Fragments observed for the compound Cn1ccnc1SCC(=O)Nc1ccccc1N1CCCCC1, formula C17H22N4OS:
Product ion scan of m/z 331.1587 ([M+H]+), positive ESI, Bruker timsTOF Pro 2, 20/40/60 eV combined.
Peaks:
71.9905, int 5 C2H2NS+
82.0526, int 6 C4H6N2+
83.0606, int 6 C4H7N2+
95.0605, int 7
113.0170, int 13 C4H5N2S+
119.0606, int 7 C7H7N2+
127.0327, int 47 C5H7N2S+
133.0763, int 14 C8H9N2+
147.0554, int 7 C8H7N2O+
155.0276, int 53 C6H7N2OS+
161.0714, int 9 C9H9N2O+
173.1076, int 5 C11H13N2+
177.1389, int 18 C11H17N2+
189.1391, int 7 C12H17N2+
217.1340, int 100 C13H17N2O+
331.1591, int 19 C17H23N4OS+
CCS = 176.1
